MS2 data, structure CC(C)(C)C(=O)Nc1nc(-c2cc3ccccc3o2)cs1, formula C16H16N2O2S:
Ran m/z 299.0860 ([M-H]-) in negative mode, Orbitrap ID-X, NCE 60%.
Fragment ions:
30-100%: m/z 125.0713	214.0196 [C11H6N2OS-]
5-30%: m/z 70.9829	173.0058
0-5%: m/z 57.9752
